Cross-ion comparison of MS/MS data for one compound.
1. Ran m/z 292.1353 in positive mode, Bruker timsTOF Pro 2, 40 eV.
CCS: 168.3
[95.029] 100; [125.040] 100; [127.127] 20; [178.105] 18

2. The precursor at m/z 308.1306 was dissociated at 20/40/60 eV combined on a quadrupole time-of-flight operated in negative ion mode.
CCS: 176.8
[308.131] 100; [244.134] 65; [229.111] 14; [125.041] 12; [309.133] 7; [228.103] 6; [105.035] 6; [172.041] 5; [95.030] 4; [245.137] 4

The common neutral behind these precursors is 309.1386 from 292.1353 as [M+H-H2O]+; 309.1379 from 308.1306 as [M-H]-.
Which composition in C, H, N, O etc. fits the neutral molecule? C16H20FNO4
Major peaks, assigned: from the [M+H-H2O]+ precursor, 125.040 C7H6FO+, 95.029 C6H4F+
Proposed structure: COc1cccc(C(=O)NC2(C(=O)O)CCC(C)CC2)c1F
